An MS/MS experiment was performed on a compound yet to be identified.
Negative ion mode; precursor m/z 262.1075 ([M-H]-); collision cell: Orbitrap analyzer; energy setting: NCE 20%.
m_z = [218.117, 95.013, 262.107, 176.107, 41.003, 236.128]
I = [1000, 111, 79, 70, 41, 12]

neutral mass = 263.1158
precursor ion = C14H16NO4-
fragments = 218.117 C13H16NO2-, 176.107 C11H14NO-, 95.013 C5H3O2-
neutral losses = CO2 (carbon dioxide) to 218.117
formula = C14H17NO4
rdbe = 7
groups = carboxylic acid, amide, pyrrolidine, furan
smiles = O=C(O)c1ccc(C(=O)N2CC3CCCCC3C2)o1
